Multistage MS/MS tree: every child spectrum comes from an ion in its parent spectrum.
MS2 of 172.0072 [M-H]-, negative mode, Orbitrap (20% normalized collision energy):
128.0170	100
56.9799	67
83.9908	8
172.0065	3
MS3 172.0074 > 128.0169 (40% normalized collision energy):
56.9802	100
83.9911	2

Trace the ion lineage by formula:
C6H6NO3S- -(CO2)-> C5H6NOS-
1. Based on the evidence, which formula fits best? C6H7NO3S
2. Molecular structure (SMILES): CC(O)c1ncc(C(=O)O)s1
